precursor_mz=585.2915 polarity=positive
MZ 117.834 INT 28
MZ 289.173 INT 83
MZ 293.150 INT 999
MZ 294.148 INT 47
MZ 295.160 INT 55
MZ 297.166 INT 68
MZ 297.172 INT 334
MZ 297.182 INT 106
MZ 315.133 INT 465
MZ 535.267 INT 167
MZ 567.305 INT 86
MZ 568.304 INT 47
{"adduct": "[2M+H]+", "formula": "C15H20N2O4", "fragments": "293.150 C15H21N2O4+", "instrument": "Bruker timsTOF Pro 2", "collision_energy": "20 eV", "ccs": "280.0"}
